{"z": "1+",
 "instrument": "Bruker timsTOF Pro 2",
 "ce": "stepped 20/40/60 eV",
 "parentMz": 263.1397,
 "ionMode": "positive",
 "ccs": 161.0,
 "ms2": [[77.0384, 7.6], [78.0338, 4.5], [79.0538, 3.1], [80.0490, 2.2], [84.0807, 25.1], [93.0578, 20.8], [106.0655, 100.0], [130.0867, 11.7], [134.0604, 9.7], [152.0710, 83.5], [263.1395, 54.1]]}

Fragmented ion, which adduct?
[M+H]+
Molecular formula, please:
C14H18N2O3
Precursor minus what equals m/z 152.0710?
C6H9NO
Present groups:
carboxylic acid; amide; pyridine; piperidine
Structural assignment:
O=C(O)C1CCCCN1C(=O)CCc1ccncc1
Common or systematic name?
1-[3-(pyridin-4-yl)propanoyl]piperidine-2-carboxylic acid
